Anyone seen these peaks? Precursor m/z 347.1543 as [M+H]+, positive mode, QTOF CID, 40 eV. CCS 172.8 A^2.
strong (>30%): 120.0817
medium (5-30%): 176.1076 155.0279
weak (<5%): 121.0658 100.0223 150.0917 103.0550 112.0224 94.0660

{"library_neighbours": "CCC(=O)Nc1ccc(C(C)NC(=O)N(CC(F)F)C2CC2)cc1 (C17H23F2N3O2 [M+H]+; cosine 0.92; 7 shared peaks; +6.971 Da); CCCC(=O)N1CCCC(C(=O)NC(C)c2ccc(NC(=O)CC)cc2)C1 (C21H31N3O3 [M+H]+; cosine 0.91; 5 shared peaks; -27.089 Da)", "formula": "C17H22N4O2S", "fragments": "176.1076 C11H14NO+, 155.0279 C6H7N2OS+, 120.0817 C8H10N+", "groups": "amide, urea, benzene ring, thiazole", "name": "N-{4-[1-({[(4-methyl-1,3-thiazol-5-yl)methyl]carbamoyl}amino)ethyl]phenyl}propanamide", "smiles": "c1cc(C(C)NC(=O)NCc2scnc2C)ccc1NC(=O)CC"}
